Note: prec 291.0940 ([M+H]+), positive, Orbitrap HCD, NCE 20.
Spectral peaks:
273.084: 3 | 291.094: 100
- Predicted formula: C15H12F2N2O2
- Name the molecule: (4R,7S)-Des-(3-amide-N-(tert-butyl)) Tedalinab-3-carboxylic Acid
- Structure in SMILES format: O=C(O)c1nn(-c2ccc(F)cc2F)c2c1C1CCC2C1
